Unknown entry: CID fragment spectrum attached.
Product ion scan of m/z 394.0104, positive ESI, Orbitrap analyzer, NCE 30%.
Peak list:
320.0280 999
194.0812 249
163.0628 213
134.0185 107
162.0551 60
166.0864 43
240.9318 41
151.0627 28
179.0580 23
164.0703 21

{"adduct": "[M+H]+", "formula": "C17H16BrNO3S", "class": "Benzene and substituted derivatives / Methoxybenzenes", "smiles": "COc1ccc(N2C(=O)CSC2c2cccc(Br)c2)c(OC)c1"}
